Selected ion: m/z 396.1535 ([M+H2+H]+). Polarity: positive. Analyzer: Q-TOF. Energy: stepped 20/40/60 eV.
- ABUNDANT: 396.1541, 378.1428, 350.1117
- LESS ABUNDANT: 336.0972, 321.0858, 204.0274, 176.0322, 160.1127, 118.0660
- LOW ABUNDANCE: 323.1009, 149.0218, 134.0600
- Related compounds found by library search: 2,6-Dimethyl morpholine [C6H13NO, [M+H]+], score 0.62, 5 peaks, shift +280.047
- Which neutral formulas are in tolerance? C14H16FN9O4 (-0.9 ppm), C19H18F3N3O3 (+1.4 ppm), C13H29ClFN3O3S2 (-4.4 ppm), C13H20F5N3O5 (-4.4 ppm); 139 CHNOPSFCl formulas within 10 ppm
- Which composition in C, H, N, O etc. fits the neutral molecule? C19H18F3N3O3
- Which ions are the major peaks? 350.1117 C17H15F3N3O2+; 204.0274 C8H5F3NO2+; 176.0322 C7H5F3NO+
- To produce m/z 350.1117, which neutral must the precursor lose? C2H6O
- Structure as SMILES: Cc1ccccc1C1C(=O)NCCN1C(=O)Cn1cc(C(F)(F)F)ccc1=O
